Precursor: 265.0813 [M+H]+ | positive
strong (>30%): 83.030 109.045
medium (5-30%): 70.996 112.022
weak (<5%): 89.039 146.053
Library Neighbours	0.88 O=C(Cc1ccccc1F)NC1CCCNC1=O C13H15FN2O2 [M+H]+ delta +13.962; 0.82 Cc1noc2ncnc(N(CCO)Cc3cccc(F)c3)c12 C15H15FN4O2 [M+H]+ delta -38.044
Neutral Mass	264.0733
Formula	C13H13FN2OS
Rdbe	8
Name	N-[(4-fluorophenyl)methyl]-2-(2-methyl-1,3-thiazol-4-yl)acetamide
Smiles	Cc1nc(CC(=O)NCc2ccc(F)cc2)cs1
Instrument	Bruker timsTOF Pro 2
Collision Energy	60 eV
Ccs	162.3
